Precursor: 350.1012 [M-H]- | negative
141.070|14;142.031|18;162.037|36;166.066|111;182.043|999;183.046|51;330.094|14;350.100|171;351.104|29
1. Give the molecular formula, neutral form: C18H16F3NO3
2. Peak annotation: 182.043 C6H7F3NO2-, 166.066 C12H8N-, 162.037 C6H6F2NO2-
3. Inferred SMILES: O=C(O)C1CN(C(=O)Cc2ccc3ccccc3c2)CC1C(F)(F)F
4. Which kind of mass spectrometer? Bruker timsTOF Pro 2
5. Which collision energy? 20 eV
6. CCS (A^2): 190.2
